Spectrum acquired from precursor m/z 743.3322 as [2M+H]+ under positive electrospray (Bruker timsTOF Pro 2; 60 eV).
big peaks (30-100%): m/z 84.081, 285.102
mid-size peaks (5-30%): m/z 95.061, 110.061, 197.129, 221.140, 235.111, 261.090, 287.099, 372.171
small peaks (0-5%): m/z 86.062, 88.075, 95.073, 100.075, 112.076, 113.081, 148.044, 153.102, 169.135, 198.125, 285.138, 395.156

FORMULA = C15H25N5O4S
PRECURSOR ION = C30H51N10O8S2+
FRAGMENTS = 285.102 C11H17N4O3S+, 235.111 C9H19N2O3S+, 221.140 C11H17N4O+, 110.061 C6H8NO+, 84.081 C5H10N+
RDBE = 6
GROUPS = sulfonamide; urea; piperidine; morpholine; pyrazole
SMILES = O=C(NCCc1cn[nH]c1)N1CCCC(S(=O)(=O)N2CCOCC2)C1
